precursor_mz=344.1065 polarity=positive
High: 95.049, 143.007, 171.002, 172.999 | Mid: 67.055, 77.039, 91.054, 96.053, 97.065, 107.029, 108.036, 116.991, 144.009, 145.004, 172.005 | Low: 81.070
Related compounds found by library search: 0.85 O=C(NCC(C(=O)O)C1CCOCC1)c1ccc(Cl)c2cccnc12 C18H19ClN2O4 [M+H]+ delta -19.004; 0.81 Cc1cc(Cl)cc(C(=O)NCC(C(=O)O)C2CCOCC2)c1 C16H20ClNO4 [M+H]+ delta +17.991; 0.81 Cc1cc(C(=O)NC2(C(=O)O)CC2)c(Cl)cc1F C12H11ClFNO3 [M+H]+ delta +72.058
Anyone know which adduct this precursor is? [M+H]+
Formulas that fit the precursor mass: C16H19ClFNO4 (+1.6 ppm), C11H23Cl2N5OS (-2.4 ppm), C15H22NO4PS (-4.3 ppm), C10H14FN9O2S (+5.0 ppm); 75 CHNOPSFCl formulas within 10 ppm
Formula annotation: C16H19ClFNO4
Identify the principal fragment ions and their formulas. 171.002 C8H5ClFO+, 143.007 C7H5ClF+, 108.036 C7H5F+, 107.029 C7H4F+, 95.049 C6H7O+, 91.054 C7H7+, 77.039 C6H5+, 67.055 C5H7+
Functional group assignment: carboxylic acid; amide; benzene ring; aryl fluoride; aryl chloride
Top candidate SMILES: O=C(NCC(C(=O)O)C1CCOCC1)c1ccc(C)c(Cl)c1F
Which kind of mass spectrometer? Bruker timsTOF Pro 2
Collision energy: 60 eV
Collision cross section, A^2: 177.8
